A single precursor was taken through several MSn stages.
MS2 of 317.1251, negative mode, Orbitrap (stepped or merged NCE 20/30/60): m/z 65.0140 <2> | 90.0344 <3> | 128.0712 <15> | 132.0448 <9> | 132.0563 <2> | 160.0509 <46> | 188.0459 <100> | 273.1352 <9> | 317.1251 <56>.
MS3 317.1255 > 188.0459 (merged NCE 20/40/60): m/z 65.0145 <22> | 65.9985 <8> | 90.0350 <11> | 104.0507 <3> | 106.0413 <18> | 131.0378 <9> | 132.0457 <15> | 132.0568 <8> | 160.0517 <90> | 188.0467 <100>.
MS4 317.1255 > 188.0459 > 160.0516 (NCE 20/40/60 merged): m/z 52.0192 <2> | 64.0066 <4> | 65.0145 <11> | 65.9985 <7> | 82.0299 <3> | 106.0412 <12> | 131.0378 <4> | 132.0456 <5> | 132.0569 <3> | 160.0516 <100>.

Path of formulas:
C15H17N4O4- -(C6H11NO2)-> C9H6N3O2- -(CO)-> C8H6N3O-
adduct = [M-H]-
formula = C15H18N4O4
smiles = OC(=O)C1CCCN(C(=O)Cc2c(C)nc3cc[nH]n3c2=O)C1
